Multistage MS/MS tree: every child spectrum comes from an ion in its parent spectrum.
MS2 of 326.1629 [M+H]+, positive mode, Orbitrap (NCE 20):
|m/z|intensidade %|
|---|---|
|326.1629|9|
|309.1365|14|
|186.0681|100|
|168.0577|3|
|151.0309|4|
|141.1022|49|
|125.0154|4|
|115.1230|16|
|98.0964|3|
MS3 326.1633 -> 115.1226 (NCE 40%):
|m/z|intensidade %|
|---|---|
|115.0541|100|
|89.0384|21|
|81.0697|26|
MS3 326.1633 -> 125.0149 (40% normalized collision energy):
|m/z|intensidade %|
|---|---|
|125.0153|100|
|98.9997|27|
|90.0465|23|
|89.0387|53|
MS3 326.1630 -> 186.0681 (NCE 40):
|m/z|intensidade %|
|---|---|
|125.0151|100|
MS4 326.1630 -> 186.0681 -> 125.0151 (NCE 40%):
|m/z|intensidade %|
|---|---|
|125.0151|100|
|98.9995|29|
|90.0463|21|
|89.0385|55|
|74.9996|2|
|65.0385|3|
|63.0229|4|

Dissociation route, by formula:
C16H25ClN3O2+ -(C10H10ClNO2)-> C6H15N2+
C16H25ClN3O2+ -(C9H19N3O2)-> C7H6Cl+
C16H25ClN3O2+ -(C7H12N2O)-> C9H13ClNO+ -(C2H7NO)-> C7H6Cl+
Deduce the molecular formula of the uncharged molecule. C16H24ClN3O2
Give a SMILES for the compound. NC1CCCC1CNC(=O)NCC(CO)c1ccc(Cl)cc1
